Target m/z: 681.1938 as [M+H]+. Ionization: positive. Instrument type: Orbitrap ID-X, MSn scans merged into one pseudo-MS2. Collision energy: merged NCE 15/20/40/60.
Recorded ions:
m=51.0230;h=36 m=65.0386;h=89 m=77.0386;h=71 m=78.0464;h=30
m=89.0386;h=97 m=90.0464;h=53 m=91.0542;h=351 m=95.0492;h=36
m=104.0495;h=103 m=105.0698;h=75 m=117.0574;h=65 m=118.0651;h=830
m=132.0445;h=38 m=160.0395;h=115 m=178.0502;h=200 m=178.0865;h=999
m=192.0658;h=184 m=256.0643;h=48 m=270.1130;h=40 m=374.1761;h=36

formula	C34H36N2O9S2
groups	ester; methoxy; aniline nitrogen; sulfonamide; benzene ring
smiles	COC(=O)CN(c1ccc(CN(c2ccc(OCc3ccc(C)cc3)c(C(=O)OC)c2)S(=O)(=O)Cc2ccccc2)cc1)S(C)(=O)=O
name	PTP1B-IN-2
